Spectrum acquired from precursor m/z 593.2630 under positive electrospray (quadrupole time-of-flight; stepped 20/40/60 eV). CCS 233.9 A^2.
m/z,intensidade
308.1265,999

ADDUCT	[2M+Na]+
NEUTRAL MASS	285.1365
FORMULA	C17H19NO3
